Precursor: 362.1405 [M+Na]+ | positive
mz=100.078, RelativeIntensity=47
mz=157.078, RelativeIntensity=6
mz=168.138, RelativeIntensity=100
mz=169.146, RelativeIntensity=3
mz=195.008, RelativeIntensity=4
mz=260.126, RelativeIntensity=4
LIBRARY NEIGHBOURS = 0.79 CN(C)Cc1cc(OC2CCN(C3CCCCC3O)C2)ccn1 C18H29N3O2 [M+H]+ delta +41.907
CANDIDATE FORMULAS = C10H22F5N5S (-1.0 ppm), C17H25NO4S (+2.5 ppm), C18H26FNS2 (+6.5 ppm); 41 CHNOPSFCl formulas within 10 ppm
FORMULA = C17H25NO4S
PRECURSOR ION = C17H25NNaO4S+
SMILES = CN(C(=O)CCCOc1ccc(S(C)(=O)=O)cc1)C1CCCC1
INSTRUMENT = Bruker timsTOF Pro 2
COLLISION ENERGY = 40 eV
CCS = 183.2
